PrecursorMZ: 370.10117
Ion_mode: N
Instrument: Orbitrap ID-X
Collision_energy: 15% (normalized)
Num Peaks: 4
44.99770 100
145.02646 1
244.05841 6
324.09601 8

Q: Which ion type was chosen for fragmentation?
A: [M+HCOO]-
Q: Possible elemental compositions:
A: C15H14F3N3O2 (-2.6 ppm), C16H18F2NO2P (-4.2 ppm), C21H12FN3 (+4.4 ppm); 31 CHNOPSFCl formulas within 5 ppm
Q: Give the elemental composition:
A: C15H14F3N3O2
Q: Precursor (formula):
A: C16H15F3N3O4-
Q: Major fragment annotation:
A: 324.09601 C15H13F3N3O2-
Q: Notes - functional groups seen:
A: amide; alcohol; benzene ring; imidazole; trifluoromethyl
Q: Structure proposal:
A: n1ccn2c1CN(C(=O)C(O)c1cccc(C(F)(F)F)c1)CC2
